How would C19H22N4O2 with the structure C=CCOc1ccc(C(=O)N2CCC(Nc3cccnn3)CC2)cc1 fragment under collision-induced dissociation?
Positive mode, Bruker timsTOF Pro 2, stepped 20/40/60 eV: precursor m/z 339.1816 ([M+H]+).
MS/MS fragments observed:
79.0547 <2>(C6H7+) 91.0545 <4>(C7H7+) 93.0335 <2>(C6H5O+) 105.0703 <9>(C8H9+) 115.0546 <3>(C9H7+) 119.0497 <9>(C8H7O+) 121.0288 <15>(C7H5O2+) 133.0653 <4>(C9H9O+) 161.0602 <100>(C10H9O2+) 339.1821 <26>(C19H23N4O2+)
